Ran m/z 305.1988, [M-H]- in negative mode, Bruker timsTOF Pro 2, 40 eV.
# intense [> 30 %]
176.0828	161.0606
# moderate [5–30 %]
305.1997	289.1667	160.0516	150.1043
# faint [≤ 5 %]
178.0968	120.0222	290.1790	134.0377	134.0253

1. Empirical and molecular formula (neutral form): C16H26N4O2
2. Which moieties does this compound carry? urea, pyrrolidine, pyrimidine
3. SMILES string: CCOCC1CCN(C(=O)Nc2cnc(C(C)(C)C)nc2)C1
